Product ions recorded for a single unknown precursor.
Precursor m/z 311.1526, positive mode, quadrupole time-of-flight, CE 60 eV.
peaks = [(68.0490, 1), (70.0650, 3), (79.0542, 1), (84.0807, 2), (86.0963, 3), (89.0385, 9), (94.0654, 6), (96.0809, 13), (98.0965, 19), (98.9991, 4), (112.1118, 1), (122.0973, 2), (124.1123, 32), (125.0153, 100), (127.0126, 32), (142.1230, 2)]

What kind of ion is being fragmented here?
[M+H]+
Give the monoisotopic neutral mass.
310.1448
Assign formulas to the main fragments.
125.0153 C7H6Cl+, 124.1123 C8H14N+, 98.0965 C6H12N+, 96.0809 C6H10N+, 94.0654 C6H8N+, 89.0385 C7H5+
Propose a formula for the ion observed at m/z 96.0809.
C6H10N+
Anyone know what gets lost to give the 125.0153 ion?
C9H18N2O2
Determine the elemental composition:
C16H23ClN2O2
How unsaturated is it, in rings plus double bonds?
6
Detected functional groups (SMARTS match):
amide, alcohol, tertiary amine, benzene ring, piperidine, aryl chloride
Deduced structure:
O=C(Cc1cccc(Cl)c1)NCC(O)CN1CCCCC1
